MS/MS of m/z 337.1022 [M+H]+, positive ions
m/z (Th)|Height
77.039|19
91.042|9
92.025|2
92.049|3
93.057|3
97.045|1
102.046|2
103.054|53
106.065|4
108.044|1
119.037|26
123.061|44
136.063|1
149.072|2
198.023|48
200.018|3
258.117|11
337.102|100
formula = C16H17FN2O3S
fragments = 258.117 C15H15FN2O+; 198.023 C8H8NO3S+; 123.061 C8H8F+; 119.037 C7H5NO+; 106.065 C7H8N+; 103.054 C8H7+; 91.042 C6H5N+; 77.039 C6H5+
smiles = CS(=O)(=O)Nc1ccc(C(=O)NCCc2ccccc2F)cc1
instrument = Bruker timsTOF Pro 2
collision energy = stepped 20/40/60 eV
ccs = 182.0
